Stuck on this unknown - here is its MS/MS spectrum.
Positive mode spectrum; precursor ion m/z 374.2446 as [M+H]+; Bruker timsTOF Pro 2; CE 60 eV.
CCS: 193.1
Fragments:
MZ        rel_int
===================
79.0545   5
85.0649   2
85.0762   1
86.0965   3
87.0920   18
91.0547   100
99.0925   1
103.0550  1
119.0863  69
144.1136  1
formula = C21H31N3O3
smiles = c1ccc(C(C)(C)C(=O)N2CCN(C(=O)CNC(=O)C(C)CC)CC2)cc1
